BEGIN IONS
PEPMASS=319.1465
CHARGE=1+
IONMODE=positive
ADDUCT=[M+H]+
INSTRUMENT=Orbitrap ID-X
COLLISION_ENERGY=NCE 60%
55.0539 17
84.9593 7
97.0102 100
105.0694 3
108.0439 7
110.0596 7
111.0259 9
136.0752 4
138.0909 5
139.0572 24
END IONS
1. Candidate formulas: C12H22F4N2OS (+1.0 ppm), C16H24ClFO3 (-1.8 ppm), C17H22N2O2S (-3.1 ppm), C12H25F2O5P (-4.9 ppm); 23 CHNOPSFCl formulas within 5 ppm
2. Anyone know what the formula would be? C17H22N2O2S
3. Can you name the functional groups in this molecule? urea; benzene ring; thiophene
4. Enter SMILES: s1ccc(C(C)(C)CNC(=O)Nc2ccc(OCC)cc2)c1
